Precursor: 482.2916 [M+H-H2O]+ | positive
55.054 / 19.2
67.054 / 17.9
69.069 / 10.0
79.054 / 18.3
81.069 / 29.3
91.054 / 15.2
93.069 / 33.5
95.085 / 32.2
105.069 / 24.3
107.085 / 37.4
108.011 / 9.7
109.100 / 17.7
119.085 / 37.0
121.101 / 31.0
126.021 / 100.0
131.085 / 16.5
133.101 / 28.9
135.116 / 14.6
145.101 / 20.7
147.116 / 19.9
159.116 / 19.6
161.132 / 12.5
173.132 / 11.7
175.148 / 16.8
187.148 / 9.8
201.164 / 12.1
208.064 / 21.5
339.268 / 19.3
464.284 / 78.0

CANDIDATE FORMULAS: C22H38F5N5O2 (+0.6 ppm), C26H46Cl2F3N (-2.1 ppm), C17H39ClF5N9 (+2.4 ppm), C26H45NO6S (-3.7 ppm); 50 CHNOPSFCl formulas within 5 ppm
FORMULA: C26H45NO6S
CLASS: Steroids and steroid derivatives / Bile acids, alcohols and derivatives
NP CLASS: Terpenoids > Steroids
SMILES: C12CC(O)CCC1(C)C1CCC3(C)C(C(C)CCC(=O)NCCS(=O)(=O)O)CCC3C1C(O)C2
REPORTED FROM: Homo sapiens
INSTRUMENT: Orbitrap ID-X
COLLISION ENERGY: merged NCE 15/20/60
